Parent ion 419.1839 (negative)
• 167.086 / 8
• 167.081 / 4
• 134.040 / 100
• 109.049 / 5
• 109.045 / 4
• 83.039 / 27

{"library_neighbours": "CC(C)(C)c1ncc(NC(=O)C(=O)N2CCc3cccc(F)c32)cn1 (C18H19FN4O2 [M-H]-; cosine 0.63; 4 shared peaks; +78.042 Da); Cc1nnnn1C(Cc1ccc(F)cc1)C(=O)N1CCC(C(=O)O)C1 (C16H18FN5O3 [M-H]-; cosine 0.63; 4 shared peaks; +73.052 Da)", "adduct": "[M+HCOO]-", "candidate_formulas": "C18H23FN6O2 (-2.6 ppm), C10H25ClF2N10O (-3.3 ppm), C14H31ClN2O7 (+9.9 ppm); 73 CHNOPSFCl formulas within 10 ppm", "formula": "C18H23FN6O2", "precursor_ion": "C19H24FN6O4-", "groups": "amide; benzene ring; piperidine; aryl fluoride", "smiles": "Cc1nnnn1C(Cc1ccc(F)cc1)C(=O)N1CCC(CC(N)=O)CC1", "instrument": "Bruker timsTOF Pro 2", "collision_energy": "60 eV", "ccs": "193.2"}
